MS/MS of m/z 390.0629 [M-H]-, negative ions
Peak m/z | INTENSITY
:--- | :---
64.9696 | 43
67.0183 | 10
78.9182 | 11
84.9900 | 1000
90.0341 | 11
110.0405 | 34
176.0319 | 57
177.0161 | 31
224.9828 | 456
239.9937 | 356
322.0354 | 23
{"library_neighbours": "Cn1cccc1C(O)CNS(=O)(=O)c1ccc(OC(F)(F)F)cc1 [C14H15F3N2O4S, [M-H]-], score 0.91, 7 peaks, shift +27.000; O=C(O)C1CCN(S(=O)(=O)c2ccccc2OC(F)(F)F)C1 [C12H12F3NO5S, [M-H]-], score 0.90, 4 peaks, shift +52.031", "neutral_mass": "391.0701", "candidate_formulas": "C16H16F3NO5S (+0.1 ppm), C17H18ClF3NO2P (-3.6 ppm), C9H19ClF4N3O5P (+3.8 ppm), C11H12ClF2N9O3 (-4.6 ppm); 87 CHNOPSFCl formulas within 5 ppm", "formula": "C16H16F3NO5S", "precursor_ion": "C16H15F3NO5S-", "fragments": "84.9900 CF3O-, 64.9696 HO2S-", "groups": "alcohol, sulfonamide, benzene ring, furan, trifluoromethyl", "smiles": "O=S(=O)(NCC(O)(c1ccco1)C1CC1)c1ccc(OC(F)(F)F)cc1", "instrument": "Orbitrap ID-X", "collision_energy": "NCE 60%"}
